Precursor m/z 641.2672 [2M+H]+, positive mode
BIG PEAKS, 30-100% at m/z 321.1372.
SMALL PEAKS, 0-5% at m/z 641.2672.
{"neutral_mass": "320.1292", "formula": "C17H21ClN2O2", "fragments": "321.1372 C17H22ClN2O2+", "instrument": "Bruker timsTOF Pro 2", "collision_energy": "20 eV", "ccs": "247.8"}
